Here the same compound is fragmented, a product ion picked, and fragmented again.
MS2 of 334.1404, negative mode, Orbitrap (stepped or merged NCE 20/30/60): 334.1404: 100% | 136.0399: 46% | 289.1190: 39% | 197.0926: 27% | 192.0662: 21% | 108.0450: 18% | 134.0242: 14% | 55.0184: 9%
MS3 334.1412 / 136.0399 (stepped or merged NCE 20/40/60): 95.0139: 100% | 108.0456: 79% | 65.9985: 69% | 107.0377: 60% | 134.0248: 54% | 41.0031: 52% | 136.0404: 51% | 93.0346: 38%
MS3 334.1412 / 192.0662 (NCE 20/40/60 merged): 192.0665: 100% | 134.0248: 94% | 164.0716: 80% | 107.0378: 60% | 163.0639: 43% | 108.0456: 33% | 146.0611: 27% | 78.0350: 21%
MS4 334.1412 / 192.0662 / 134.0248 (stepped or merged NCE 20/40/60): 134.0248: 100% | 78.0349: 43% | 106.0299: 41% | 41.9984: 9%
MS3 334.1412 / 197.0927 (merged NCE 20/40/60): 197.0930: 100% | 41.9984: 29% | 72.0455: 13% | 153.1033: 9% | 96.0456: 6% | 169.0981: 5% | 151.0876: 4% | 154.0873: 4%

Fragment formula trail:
C16H20N3O5-, minus C9H14N2O3 gives C7H6NO2-
C16H20N3O5-, minus C6H10N2O2 gives C10H10NO3-, minus C3H6O gives C7H4NO2-
C16H20N3O5-, minus C7H7NO2 gives C9H13N2O3-
{"adduct": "[M-H]-", "formula": "C16H21N3O5", "smiles": "CC(C(=O)Nc1ccc2c(c1)OCO2)N1CCCC(O)(C(N)=O)C1"}
